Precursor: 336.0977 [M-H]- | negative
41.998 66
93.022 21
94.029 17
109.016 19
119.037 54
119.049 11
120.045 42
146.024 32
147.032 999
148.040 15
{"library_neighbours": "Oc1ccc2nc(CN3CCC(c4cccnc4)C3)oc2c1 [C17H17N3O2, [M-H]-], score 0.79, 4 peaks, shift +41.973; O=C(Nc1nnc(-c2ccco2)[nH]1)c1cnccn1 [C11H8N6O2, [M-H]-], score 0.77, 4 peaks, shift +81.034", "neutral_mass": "337.1063", "formula": "C18H15N3O4", "fragments": "147.032 C8H5NO2-; 146.024 C8H4NO2-; 120.045 C7H6NO-; 119.037 C7H5NO-; 41.998 CNO-", "diagnostic_ions": "41.998 = cyanate", "smiles": "CC(=O)c1cccc(NC(=O)Cn2nc(-c3ccco3)ccc2=O)c1", "instrument": "Orbitrap ID-X", "collision_energy": "NCE 60"}
